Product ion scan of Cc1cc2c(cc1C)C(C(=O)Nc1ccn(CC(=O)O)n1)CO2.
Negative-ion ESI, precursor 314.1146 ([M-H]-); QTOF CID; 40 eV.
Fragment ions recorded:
m/z=147.082; height=1.00 / m/z=161.060; height=0.07 / m/z=96.058; height=0.05 / m/z=81.034; height=0.04 / m/z=94.041; height=0.02
